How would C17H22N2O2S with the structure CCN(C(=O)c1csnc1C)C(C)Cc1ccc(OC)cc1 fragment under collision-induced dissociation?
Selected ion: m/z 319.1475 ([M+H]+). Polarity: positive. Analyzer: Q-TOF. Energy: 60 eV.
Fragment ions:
77.0394 86 C6H5+
78.0468 58 C6H6+
91.0551 371 C7H7+
94.0419 21 C6H6O+
106.0417 21 C7H6O+
109.0653 24 C7H9O+
115.0548 29 C9H7+
119.0496 46 C8H7O+
121.0655 999 C8H9O+
126.0017 35 C5H4NOS+
134.0731 55 C9H10O+
